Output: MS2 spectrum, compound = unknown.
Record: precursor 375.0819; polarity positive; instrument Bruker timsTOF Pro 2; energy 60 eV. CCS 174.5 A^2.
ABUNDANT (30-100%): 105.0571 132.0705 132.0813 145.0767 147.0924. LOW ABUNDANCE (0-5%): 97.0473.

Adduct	[M+H]+
Neutral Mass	374.0742
Precursor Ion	C17H20BrN4O+
Fragments	147.0924 C9H11N2+; 145.0767 C9H9N2+; 105.0571 C7H7N+
Formula	C17H19BrN4O
Rdbe	10
Groups	amide; pyridine; pyrazole; aryl bromide
Smiles	Cn1nccc1C12CCC(C1)C2C(=O)NCc1cncc(Br)c1
Name	N-[(5-bromopyridin-3-yl)methyl]-1-(1-methyl-1H-pyrazol-5-yl)bicyclo[2.1.1]hexane-5-carboxamide
